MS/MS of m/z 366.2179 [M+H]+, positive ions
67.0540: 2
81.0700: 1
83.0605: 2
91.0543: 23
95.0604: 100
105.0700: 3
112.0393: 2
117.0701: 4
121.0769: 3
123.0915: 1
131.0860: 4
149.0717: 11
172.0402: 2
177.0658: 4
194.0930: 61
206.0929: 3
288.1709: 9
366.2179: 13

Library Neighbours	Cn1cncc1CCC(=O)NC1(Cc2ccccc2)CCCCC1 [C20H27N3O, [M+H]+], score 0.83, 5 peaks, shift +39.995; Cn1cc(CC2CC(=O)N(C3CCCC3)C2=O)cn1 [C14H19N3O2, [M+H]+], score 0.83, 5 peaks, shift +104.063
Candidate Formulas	C22H27N3O2 (+0.8 ppm), C20H32NO3P (-3.7 ppm), C16H29F2N3O4 (-5.4 ppm); 33 CHNOPSFCl formulas within 10 ppm
Formula	C22H27N3O2
Fragments	288.1709 C16H22N3O2+; 194.0930 C9H12N3O2+; 149.0717 C8H9N2O+; 95.0604 C5H7N2+; 91.0543 C7H7+
Groups	imide; benzene ring; pyrazole
Smiles	Cn1cc(CC2CC(=O)N(CC3CCC(c4ccccc4)CC3)C2=O)cn1
Instrument	Bruker timsTOF Pro 2
Collision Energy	40 eV
Ccs	192.9
